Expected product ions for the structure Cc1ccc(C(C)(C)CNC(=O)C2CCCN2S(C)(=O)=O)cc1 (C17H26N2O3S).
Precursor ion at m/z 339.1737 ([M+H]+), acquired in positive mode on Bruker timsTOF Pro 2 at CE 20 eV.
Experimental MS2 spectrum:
70.066:14[C4H8N+] 105.070:19 119.086:2[C9H11+] 147.117:46[C11H15+] 148.043:100[C5H10NO2S+] 193.064:35[C6H13N2O3S+] 247.112:15[C10H19N2O3S+] 339.174:48[C17H27N2O3S+]
CCS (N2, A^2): 177.8
